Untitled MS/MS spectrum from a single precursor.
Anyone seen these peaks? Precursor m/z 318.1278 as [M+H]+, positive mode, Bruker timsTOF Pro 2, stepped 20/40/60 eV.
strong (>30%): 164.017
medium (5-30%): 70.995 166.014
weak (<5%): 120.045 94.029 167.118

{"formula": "C16H19N3O2S", "smiles": "O=C(NC1CC1)C1CCCN1Cc1cnc(-c2ccco2)s1"}
